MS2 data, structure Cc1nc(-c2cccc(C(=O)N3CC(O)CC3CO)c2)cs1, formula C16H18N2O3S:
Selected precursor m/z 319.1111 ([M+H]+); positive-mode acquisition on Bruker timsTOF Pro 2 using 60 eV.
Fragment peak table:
large | 89.0390 [C7H5+],133.0113,174.0384 [C10H8NS+]
medium | 130.0660 [C9H8N+],159.0146 [C9H5NS+],173.0301 [C10H7NS+]
small | 141.0579,147.0271,202.0334 [C11H8NOS+]
